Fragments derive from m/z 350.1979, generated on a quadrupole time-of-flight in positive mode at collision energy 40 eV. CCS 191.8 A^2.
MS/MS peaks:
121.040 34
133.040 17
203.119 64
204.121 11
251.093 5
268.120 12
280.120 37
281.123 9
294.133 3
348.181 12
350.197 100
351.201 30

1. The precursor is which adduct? [M+H]+
2. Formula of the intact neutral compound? C20H23N5O
3. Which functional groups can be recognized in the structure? amide; aniline nitrogen; benzene ring; pyridine; pyrazole
4. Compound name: 6-(azepan-1-yl)-N-(6-methyl-1H-indazol-5-yl)pyridine-3-carboxamide
5. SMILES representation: Cc1cc2[nH]ncc2cc1NC(=O)c1ccc(N2CCCCCC2)nc1
